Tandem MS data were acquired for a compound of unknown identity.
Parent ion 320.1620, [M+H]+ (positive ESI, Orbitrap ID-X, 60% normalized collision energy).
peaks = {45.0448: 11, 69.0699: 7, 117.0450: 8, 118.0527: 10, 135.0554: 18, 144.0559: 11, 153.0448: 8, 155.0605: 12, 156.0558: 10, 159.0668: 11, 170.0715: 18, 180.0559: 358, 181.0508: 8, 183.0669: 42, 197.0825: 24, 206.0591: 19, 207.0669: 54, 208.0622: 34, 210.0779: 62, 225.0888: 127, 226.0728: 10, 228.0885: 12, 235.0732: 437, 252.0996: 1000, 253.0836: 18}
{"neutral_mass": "319.1545", "precursor_ion": "C17H18N7+", "fragments": "252.0996 C12H10N7+, 235.0732 C12H7N6+, 183.0669 C10H7N4+", "formula": "C17H17N7", "rdbe": "13", "class": "Pyrazolylpyridines", "groups": "aniline nitrogen, pyridine, pyrazole, pyrimidine", "smiles": "[nH]1ccc2cc(-c3nn(C4CCCC4)c4ncnc(N)c34)cnc12"}
